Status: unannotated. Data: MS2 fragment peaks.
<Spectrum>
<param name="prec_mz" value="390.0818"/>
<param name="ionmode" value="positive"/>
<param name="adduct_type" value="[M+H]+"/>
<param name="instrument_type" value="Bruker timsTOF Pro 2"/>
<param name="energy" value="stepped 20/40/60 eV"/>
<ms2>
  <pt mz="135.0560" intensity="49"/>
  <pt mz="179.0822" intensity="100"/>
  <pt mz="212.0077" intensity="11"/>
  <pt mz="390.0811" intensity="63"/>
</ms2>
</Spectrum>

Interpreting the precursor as [M+H]+ gives M = 390.0818 - 1.0073, i.e. 389.0745 Da.
Allowing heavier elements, C18H20BrN3O2 fits at +1.6 ppm (RDBE 10).
Assign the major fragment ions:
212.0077 C9H11BrN+, loss of C9H10N2O2
179.0822 C9H11N2O2+, loss of C9H10BrN
135.0560 C7H7N2O+, loss of C11H14BrNO
Suggested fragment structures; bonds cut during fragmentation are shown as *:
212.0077 *N1CCc2cc(Br)ccc2C1
179.0822 *C(=O)c1n[nH]c2c1CC(C)OC2C
All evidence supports C18H20BrN3O2 with the connectivity CC1Cc2c(C(=O)N3CCc4cc(Br)ccc4C3)n[nH]c2C(C)O1.
